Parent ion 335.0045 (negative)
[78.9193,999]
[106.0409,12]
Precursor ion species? [M-H]-
MolecularFormula: C14H13BrN2O3
Which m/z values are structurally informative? 78.9193 = bromide
What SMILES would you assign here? Cn1cc(NC(=O)C2CC2c2ccco2)cc(Br)c1=O
Instrument: Bruker timsTOF Pro 2
CE: 60 eV
Collision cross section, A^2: 174.4
